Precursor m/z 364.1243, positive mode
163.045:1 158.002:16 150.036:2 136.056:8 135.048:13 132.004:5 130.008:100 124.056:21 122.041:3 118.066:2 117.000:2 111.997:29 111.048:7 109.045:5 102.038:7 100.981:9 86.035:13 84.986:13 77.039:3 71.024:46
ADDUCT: [M+H]+
NEUTRAL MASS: 363.1165
CANDIDATE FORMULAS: C16H18FN5O2S (+1.4 ppm), C13H25ClF2NO4P (-2.1 ppm), C13H28ClFNO3PS (-8.2 ppm); 96 CHNOPSFCl formulas within 10 ppm
FORMULA: C16H18FN5O2S
DIAGNOSTIC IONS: 109.045 = fluorobenzyl
SMILES: CCCn1c(O)nnc1SCC(=O)N(CCC#N)c1ccccc1F
NAME: N-(2-cyanoethyl)-N-(2-fluorophenyl)-2-[(5-hydroxy-4-propyl-4H-1,2,4-triazol-3-yl)sulfanyl]acetamide
INSTRUMENT: Bruker timsTOF Pro 2
COLLISION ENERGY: 60 eV
CCS: 178.2
